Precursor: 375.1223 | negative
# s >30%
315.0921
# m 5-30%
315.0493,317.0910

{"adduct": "[M+Cl]-", "neutral_mass": "340.1535", "candidate_formulas": "C10H24N6O5S (0.0 ppm), C14H24F3N2O2P (+0.4 ppm), C18H20N4O3 (-1.9 ppm), C17H28Cl2F2 (-2.1 ppm); 27 CHNOPSFCl formulas within 5 ppm", "formula": "C18H20N4O3", "smiles": "CCn1cccc1-c1noc(CNC(=O)Cc2ccc(OC)cc2)n1", "instrument": "Orbitrap ID-X", "collision_energy": "NCE 20%"}
